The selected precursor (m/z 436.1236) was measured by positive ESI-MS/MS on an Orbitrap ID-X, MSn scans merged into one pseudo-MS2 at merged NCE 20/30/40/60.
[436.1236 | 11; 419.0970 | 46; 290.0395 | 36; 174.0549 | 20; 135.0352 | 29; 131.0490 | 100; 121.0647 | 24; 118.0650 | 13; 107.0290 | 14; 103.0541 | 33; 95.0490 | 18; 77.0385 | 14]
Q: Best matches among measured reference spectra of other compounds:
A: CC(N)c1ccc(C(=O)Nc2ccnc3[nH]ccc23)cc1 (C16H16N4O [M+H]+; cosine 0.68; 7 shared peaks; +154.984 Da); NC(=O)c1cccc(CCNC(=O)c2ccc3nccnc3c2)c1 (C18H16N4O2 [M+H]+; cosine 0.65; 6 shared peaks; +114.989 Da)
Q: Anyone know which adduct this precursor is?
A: [M+H]+
Q: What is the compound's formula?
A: C22H18FN5O2S
Q: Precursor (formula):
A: C22H19FN5O2S+
Q: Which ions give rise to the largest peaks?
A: 419.0970 C22H16FN4O2S+; 174.0549 C10H8NO2+; 131.0490 C9H7O+; 121.0647 C8H9O+; 118.0650 C8H8N+; 103.0541 C8H7+; 77.0385 C6H5+
Q: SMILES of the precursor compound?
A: NC(=O)c1cccc(CCNC(=O)c2nc(-c3cccs3)n(-c3cccc(F)c3)n2)c1
